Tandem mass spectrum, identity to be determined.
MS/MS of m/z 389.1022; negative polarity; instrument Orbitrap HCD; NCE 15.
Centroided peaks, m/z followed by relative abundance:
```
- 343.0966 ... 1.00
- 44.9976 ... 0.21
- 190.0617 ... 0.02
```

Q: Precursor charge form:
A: [M+HCOO]-
Q: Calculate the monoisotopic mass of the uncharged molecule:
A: 344.1040
Q: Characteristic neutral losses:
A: CH2O2 (formic acid from the adduct) to 343.0966
Q: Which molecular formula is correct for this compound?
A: C17H17ClN4O2
Q: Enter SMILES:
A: O=C(CN1CCN(c2cccc(Cl)c2)C1=O)NCc1cccnc1
